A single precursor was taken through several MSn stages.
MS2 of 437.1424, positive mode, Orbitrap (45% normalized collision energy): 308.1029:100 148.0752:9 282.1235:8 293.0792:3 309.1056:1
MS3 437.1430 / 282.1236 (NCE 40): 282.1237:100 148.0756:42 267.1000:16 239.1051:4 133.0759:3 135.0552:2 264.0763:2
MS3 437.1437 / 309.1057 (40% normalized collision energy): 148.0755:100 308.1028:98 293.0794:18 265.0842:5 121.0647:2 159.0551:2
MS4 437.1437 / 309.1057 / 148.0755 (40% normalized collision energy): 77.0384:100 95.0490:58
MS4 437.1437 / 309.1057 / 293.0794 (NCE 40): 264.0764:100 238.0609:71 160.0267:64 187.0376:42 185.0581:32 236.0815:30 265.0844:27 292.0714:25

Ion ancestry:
C23H19F2N4O3+, minus C7H3F2NO gives C16H16N3O2+
Anyone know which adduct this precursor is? [M+H]+. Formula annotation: C23H18F2N4O3. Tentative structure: COc1ccc(-n2c(C)nc3ccc(NC(=O)Nc4cc(F)ccc4F)cc3c2=O)cc1.
